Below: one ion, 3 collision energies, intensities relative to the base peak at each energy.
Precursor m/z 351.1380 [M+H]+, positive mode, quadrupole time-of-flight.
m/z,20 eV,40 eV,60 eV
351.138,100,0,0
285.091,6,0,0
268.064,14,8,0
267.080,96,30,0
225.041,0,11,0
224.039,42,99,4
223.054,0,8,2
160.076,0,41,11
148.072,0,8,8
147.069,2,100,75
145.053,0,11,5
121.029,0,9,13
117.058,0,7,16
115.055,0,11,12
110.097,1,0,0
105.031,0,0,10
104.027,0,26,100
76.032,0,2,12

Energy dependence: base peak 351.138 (C17H23N2O4S+) at low CE -> 104.027 (C7H4O+) at high CE.
FORMULA: C17H22N2O4S
SMILES: O=C(c1ccc(S(=O)(=O)NC2CC2)cc1)N1CCOCC12CCC2
